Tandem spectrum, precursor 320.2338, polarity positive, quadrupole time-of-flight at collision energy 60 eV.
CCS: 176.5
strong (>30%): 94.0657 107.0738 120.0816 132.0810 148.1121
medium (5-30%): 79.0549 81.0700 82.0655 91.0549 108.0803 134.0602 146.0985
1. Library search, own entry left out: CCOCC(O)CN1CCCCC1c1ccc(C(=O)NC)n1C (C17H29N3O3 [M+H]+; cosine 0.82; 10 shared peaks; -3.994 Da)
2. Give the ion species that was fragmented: [M+H]+
3. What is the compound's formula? C18H29N3O2
4. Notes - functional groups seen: amide; tertiary amine; piperidine
5. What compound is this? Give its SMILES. N1(CC2CCCCO2)CCCCC1c1ccc(C(=O)NC)n1C
6. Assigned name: N,1-dimethyl-5-{1-[(oxan-2-yl)methyl]piperidin-2-yl}-1H-pyrrole-2-carboxamide
